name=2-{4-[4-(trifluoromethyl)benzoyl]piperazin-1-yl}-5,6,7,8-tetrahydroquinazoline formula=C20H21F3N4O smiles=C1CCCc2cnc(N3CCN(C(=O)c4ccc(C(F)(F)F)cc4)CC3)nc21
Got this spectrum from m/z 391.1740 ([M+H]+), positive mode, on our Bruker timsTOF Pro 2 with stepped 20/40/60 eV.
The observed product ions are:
strong (>30%): 391.1760 [C20H22F3N4O+] 173.0223 [C8H4F3O+] 145.0267 [C7H4F3+]
medium (5-30%): 176.1188 [C10H14N3+] 217.1453 [C12H17N4+] 216.0637 [C10H9F3NO+]
weak (<5%): 150.1032 348.1328 [C18H17F3N3O+] 242.0793 [C12H11F3NO+]
Collision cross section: 192.6
